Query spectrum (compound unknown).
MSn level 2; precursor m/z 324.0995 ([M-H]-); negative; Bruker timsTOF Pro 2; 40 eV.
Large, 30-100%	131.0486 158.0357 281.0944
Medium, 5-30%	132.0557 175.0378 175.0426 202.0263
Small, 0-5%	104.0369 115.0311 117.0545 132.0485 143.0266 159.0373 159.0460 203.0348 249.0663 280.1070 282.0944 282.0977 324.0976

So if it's [M-H]-, the molecule itself is 324.0995 + 1.0073 = 325.1068 Da.
10 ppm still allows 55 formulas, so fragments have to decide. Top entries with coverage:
C17H15N3O4 +1.6 ppm, 97%
C14H16FN3O5 -1.9 ppm, 99%
C10H12FN9O3 +6.3 ppm, 100%
Tied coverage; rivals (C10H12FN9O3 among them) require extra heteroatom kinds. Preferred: C17H15N3O4, +1.6 ppm, RDBE 12.
What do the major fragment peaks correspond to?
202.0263 C9H4N3O3-, loss of C8H10O
158.0357 C8H4N3O-, loss of C9H10O3
Which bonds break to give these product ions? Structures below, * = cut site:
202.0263 *C(=O)Nc1cccc(-c2noc(=O)[nH]2)c1
Formula C17H15N3O4 - structure COC(C(=O)Nc1cccc(-c2noc(=O)[nH]2)c1)c1ccccc1.
